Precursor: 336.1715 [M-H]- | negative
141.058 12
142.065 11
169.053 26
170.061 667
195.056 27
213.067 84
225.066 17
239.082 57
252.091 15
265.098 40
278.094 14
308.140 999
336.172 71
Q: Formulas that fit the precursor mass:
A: C20H23N3O2 (-0.7 ppm), C14H28ClN3O4 (+5.8 ppm), C16H19N9 (+7.2 ppm); 29 CHNOPSFCl formulas within 10 ppm
Q: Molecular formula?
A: C20H23N3O2
Q: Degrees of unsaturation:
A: 11
Q: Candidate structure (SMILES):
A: O=C(NC1CCN(C2CC2)CC1)c1ccc(-c2ccccc2)[nH]c1=O
Q: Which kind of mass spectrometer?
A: Bruker timsTOF Pro 2
Q: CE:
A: 40 eV
Q: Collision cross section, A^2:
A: 194.1
